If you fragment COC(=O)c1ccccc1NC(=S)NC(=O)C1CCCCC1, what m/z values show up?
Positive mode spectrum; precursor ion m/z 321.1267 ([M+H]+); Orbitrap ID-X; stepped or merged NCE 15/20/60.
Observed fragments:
120.0442(1000)
152.0706(983)
128.1069(551)
83.0853(543)
55.0540(349)
162.0008(344)
211.0538(174)
179.0275(154)
289.1009(124)
321.1271(94)
111.0804(73)
92.0491(61)
93.0695(59)
194.0271(54)
230.1179(41)
170.0635(38)
